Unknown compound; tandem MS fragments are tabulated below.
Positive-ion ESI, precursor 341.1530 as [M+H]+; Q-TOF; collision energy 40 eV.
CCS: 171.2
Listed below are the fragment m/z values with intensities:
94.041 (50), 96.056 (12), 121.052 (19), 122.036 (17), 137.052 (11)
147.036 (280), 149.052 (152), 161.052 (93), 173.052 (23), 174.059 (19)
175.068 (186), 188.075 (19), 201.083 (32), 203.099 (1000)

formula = C17H17FN6O
smiles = N#Cc1ccc(N2CCCC(NC(=O)c3nccnc3N)C2)c(F)c1
